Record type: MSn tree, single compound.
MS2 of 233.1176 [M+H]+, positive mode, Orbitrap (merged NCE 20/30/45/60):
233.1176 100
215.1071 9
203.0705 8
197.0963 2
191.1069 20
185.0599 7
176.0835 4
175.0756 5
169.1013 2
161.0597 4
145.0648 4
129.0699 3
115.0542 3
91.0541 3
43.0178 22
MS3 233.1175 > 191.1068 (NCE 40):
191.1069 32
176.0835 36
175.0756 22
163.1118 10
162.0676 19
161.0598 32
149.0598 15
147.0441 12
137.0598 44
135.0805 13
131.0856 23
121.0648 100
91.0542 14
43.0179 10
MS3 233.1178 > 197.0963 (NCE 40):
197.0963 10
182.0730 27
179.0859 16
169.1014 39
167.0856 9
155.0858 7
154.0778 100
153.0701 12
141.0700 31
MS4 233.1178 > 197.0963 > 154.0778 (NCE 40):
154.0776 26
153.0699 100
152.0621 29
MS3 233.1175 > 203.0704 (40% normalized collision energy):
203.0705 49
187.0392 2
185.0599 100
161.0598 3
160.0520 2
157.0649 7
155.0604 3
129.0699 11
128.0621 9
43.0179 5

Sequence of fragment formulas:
C14H17O3+ -(C2H2O)-> C12H15O2+
C14H17O3+ -(H4O2)-> C14H13O+ -(C2H3O)-> C12H10+
C14H17O3+ -(C2H6)-> C12H11O3+
formula: C14H16O3
np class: Terpenoids > Meroterpenoids > Merohemiterpenoids
smiles: COc1cc2c(cc1C(C)=O)C=CC(C)(C)O2
name: Encecalin
reported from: Encelia farinosa, Tithonia diversifolia and others
